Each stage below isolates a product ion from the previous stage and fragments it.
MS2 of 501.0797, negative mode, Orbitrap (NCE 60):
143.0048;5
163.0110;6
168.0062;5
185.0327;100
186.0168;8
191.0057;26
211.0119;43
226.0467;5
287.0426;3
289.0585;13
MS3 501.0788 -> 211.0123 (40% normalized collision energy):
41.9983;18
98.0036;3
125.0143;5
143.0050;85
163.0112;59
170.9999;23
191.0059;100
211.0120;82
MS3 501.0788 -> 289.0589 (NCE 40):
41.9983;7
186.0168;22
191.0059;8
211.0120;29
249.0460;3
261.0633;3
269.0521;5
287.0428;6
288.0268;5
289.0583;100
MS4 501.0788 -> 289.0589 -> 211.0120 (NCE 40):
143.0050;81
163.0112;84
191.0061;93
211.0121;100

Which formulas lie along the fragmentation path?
C24H11F6N4O2- -(C15H9F3N2O)-> C9H2F3N2O-
C24H11F6N4O2- -(C9H3F3N2O)-> C15H8F3N2O- -(C6H6)-> C9H2F3N2O-
How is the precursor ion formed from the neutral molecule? [M-H]-. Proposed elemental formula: C24H12F6N4O2. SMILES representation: N#Cc1ccc(NC(=O)c2cccc(C(=O)Nc3ccc(C#N)c(C(F)(F)F)c3)c2)cc1C(F)(F)F. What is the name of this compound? DJ-V-159.
